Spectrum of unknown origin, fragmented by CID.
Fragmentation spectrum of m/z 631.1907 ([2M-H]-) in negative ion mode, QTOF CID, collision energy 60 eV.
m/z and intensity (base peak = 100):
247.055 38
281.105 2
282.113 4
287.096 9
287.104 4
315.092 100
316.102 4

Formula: C15H16N4O2S
Smiles: c1nccn1CC(C)NC(=O)c1ccc2c(c1)NC(=O)CS2
